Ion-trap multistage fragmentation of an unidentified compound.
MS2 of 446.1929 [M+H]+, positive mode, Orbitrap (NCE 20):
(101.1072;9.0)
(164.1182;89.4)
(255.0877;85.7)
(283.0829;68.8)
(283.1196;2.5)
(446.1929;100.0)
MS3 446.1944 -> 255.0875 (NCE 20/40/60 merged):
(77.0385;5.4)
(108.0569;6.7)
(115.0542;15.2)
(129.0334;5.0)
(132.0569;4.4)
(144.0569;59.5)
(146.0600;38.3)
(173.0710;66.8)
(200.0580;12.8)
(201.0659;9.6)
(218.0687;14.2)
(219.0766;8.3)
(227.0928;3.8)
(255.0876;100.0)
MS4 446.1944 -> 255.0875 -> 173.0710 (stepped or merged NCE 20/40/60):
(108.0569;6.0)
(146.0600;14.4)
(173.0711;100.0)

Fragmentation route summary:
C23H24N7O3+ -(C10H13N3O)-> C13H11N4O2+ -(C3H2N2O)-> C10H9N2O+
Formula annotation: C23H23N7O3
2D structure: COc1ccc(-c2cc3c(=O)n(CC(=O)N4CCN(c5ccccn5)CC4)ncn3n2)cc1
